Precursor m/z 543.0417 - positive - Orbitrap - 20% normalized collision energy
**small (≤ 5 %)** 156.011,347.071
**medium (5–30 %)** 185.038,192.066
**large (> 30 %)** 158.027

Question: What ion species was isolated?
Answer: [M+H]+
Question: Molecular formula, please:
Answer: C18H18N6O8S3
Question: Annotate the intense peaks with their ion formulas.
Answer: 192.066 C10H10NO3+; 185.038 C7H9N2O2S+; 158.027 C6H8NO2S+
Question: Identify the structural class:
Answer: Beta lactams
Question: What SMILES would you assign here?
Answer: OC(C(=O)NC1C(=O)N2C(C(=O)O)=C(CSc3nnnn3CS(=O)(=O)O)CSC12)c1ccccc1
Question: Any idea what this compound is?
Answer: Cefonicid
